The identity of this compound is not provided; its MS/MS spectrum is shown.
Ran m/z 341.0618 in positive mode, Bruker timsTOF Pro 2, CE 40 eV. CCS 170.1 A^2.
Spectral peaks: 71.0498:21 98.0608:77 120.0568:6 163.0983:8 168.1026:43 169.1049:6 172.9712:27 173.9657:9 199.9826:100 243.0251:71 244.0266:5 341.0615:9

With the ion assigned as [M+H]+, the free molecule has mass 341.0618 - 1.0073 = 340.0545.
Elemental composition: C13H17BrN4O2, +3.0 ppm, RDBE 7.
So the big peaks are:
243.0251 C8H12BrN4+, loss of C5H6O2
199.9826 C6H7BrN3+, loss of C7H11NO2
168.1026 C9H14NO2+, loss of C4H4BrN3
98.0608 C5H8NO+, loss of C8H10BrN3O
71.0498 C4H7O+, loss of C9H11BrN4O
Parts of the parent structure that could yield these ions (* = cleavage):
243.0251 *N1CCN(c2ncncc2Br)CC1
168.1026 *CCN(CC*)C(=O)C1CCCO1
71.0498 *C1CCCO1
Verdict: O=C(C1CCCO1)N1CCN(c2ncncc2Br)CC1 (formula C13H17BrN4O2).
